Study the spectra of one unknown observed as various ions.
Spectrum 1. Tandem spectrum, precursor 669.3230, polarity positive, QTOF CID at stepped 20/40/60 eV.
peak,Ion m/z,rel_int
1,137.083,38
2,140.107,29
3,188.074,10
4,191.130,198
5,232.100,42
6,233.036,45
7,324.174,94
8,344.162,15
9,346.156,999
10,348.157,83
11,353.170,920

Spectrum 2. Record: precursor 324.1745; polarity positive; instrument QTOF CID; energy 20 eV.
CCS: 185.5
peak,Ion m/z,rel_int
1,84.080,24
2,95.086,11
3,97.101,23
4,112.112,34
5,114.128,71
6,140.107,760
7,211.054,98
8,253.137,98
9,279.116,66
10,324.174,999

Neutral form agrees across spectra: 323.1669 from 669.3230 as [2M+Na]+; 323.1672 from 324.1745 as [M+H]+.
FORMULA: C16H25N3O2S
FRAGMENTS: from the [2M+Na]+ precursor, 346.156 C16H25N3NaO2S+; 233.036 C9H10N2NaO2S+
SMILES: CCNC(=O)c1cc(NC(=O)N2CCCCCCC2)c(C)s1
